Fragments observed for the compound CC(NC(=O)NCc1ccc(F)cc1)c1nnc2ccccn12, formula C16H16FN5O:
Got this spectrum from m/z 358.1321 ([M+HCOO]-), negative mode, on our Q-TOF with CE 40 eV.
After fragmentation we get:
118.041  1.00 [C6H4N3-], 122.041  0.13 [C7H5FN-], 150.035  0.06, 150.043  0.03, 172.039  0.15, 187.062  0.07 [C9H7N4O-], 193.080  0.03 [C10H10FN2O-]
